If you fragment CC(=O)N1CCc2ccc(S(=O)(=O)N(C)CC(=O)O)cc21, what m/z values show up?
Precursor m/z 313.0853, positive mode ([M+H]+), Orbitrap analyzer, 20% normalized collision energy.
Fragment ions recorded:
strong (>30%): 267.080 242.048 178.086 44.050
medium (5-30%): 224.038
weak (<5%): 160.076 313.086
